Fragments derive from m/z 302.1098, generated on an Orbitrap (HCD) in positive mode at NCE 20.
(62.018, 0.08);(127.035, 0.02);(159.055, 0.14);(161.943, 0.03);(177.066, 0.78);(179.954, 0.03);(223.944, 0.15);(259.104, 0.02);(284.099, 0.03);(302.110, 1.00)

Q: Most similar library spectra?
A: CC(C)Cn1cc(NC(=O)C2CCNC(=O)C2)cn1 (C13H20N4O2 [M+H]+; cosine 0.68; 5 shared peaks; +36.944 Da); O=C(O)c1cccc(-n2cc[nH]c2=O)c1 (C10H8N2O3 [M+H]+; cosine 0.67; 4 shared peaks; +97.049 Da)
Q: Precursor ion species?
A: [M+H]+
Q: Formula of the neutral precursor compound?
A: C16H13F2N3O
Q: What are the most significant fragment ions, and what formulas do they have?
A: 159.055 C9H7N2O+
Q: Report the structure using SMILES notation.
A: Cc1cccn2cc(C(=O)NCc3cc(F)cc(F)c3)nc12
Q: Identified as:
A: N-[(3,5-DIFLUOROPHENYL)METHYL]-8-METHYLIMIDAZO[1,2-A]PYRIDINE-2-CARBOXAMIDE
